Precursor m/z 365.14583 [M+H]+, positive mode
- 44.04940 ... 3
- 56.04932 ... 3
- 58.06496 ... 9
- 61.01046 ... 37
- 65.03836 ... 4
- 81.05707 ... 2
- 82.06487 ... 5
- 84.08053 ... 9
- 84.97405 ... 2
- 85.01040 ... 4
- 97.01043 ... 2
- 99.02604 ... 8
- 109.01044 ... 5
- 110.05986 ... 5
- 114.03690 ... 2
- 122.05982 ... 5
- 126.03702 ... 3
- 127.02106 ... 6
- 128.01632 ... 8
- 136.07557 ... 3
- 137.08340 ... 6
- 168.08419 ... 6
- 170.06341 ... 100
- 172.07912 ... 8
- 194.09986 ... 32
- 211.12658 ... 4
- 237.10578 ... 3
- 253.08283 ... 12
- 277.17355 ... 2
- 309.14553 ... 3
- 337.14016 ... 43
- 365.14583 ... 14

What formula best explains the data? C17H24N4OS2
Precursor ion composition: C17H25N4OS2+
Candidate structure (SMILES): c1(CCC)nnsc1C(=O)NCCN1CCC(c2cccs2)CC1
Instrument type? Orbitrap ID-X
Which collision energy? stepped or merged NCE 15/20/60
